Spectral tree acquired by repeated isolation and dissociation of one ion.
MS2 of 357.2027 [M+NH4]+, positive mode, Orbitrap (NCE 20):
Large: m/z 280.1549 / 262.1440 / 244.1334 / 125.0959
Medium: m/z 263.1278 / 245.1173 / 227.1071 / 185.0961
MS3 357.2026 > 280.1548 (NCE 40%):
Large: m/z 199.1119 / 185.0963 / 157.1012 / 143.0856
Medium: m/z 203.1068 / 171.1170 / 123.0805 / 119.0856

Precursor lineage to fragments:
C17H29N2O6+ -(C2H7NO2)-> C15H22NO4+
What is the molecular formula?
C17H25NO6
Which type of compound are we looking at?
Organoheterocyclic compounds > Piperidines > Piperidinones
Predicted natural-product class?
Alkaloids; Lysine alkaloids
Known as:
Acetoxycycloheximide
Structure, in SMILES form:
CC(=O)OC1(C)CC(C)C(=O)C(C(O)CC2CC(=O)NC(=O)C2)C1
Has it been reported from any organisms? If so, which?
Streptomyces pulveraceus
